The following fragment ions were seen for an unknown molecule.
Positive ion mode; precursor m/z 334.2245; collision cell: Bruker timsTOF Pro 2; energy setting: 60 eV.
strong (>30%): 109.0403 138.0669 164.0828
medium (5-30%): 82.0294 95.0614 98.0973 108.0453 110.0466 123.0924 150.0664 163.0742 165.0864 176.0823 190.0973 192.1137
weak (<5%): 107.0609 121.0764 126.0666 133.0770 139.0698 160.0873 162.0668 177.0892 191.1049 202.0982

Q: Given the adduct [M+H]+, what is the neutral mass? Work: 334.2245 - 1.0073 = 333.2172 Da.
Exam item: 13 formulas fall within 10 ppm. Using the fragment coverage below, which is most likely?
C17H27N5O2 +2.2 ppm, 95%
C12H28ClN9 +4.8 ppm, 70%
C15H26F3N5 +9.6 ppm, 72%
Evidence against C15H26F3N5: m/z 109.0403 is matched only by C5H5N2O+ from C17H27N5O2.
Formula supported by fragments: C17H27N5O2, +2.2 ppm, RDBE 7.
With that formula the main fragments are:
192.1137 C10H14N3O+, loss of C7H14N2O
190.0973 C10H12N3O+, loss of C7H16N2O
176.0823 C9H10N3O+, loss of C8H18N2O
164.0828 C8H10N3O+, loss of C9H18N2O
150.0664 C7H8N3O+, loss of C10H20N2O
138.0669 C6H8N3O+, loss of C11H20N2O
109.0403 C5H5N2O+, loss of C12H23N3O
108.0453 C6H6NO+, loss of C11H22N4O
98.0973 C6H12N+, loss of C11H16N4O2
Fragment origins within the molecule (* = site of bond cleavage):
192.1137 *C1CCN(c2nccc(OC)n2)CC1
190.0973 *C1CCN(c2nccc(OC)n2)CC1
176.0823 *Oc1ccnc(N2CCC(*)CC2)n1
109.0403 *c1nccc(OC)n1
Correct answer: COc1ccnc(N2CCC(C(=O)N3CCCCC3CN)CC2)n1 with formula C17H27N5O2
